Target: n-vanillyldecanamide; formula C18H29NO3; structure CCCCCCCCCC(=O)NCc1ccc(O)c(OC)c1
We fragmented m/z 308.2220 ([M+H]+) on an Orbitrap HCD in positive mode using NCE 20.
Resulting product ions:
LARGE (30-100%) | 137.0595
MEDIUM (5-30%) | 155.1429
